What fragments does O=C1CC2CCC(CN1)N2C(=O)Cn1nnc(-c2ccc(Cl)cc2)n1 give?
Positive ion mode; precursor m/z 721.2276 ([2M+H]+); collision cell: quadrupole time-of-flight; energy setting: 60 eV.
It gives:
strong, over 30% | 165.103 [C9H13N2O+], 125.071 [C6H9N2O+], 123.091 [C7H11N2+]
medium, 5 to 30% | 138.996, 178.099, 167.084
Collision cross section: 249.8
